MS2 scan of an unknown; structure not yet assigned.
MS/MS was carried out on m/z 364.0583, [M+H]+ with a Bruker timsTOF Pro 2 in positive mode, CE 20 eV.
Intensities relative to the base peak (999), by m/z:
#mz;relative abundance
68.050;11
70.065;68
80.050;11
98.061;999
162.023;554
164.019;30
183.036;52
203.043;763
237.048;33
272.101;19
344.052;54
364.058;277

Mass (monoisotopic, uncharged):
363.0501
For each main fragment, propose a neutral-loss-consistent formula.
344.052 C13H12F2N3O4S+; 203.043 C8H6F3N2O+; 70.065 C4H8N+
What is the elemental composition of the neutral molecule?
C13H12F3N3O4S
Determine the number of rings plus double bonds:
8
List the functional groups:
sulfonamide; benzene ring; trifluoromethyl
Candidate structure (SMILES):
CN1CCC(c2nc(-c3ccccc3OC(F)(F)F)no2)S1(=O)=O
